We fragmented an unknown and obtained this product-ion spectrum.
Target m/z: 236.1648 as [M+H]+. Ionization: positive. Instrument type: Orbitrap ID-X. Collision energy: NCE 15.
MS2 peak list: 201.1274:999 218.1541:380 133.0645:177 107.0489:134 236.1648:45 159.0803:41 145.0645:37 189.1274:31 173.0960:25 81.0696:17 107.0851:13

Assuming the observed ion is [M+H]+, M is 236.1648 - 1.0073 = 235.1575 Da.
Candidates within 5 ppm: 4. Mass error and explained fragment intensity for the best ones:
C14H21NO2 +1.3 ppm, 41%
C7H21N7S -1.7 ppm, 1%
C11H22FNO3 -3.6 ppm, 20%
C9H22ClN5 +4.9 ppm, 4%
The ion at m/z 189.1274 discriminates the candidates: C14H21NO2 gives C13H17O+, while C11H22FNO3 offers no subformula.
Preferred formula C14H21NO2 -- +1.3 ppm, RDBE 5, strongest fragment support.
Annotated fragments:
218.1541 C14H20NO+, loss of water (H2O)
201.1274 C14H17O+, loss of H5NO
189.1274 C13H17O+, loss of CH5NO
159.0803 C11H11O+, loss of C3H11NO
145.0645 C10H9O+, loss of C4H13NO
133.0645 C9H9O+, loss of C5H13NO
107.0489 C7H7O+, loss of C7H15NO
Fragment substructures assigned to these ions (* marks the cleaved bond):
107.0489 *C(*)c1ccc(O)cc1
Structure: NCC(c1ccc(O)cc1)C1(O)CCCCC1 (C14H21NO2).
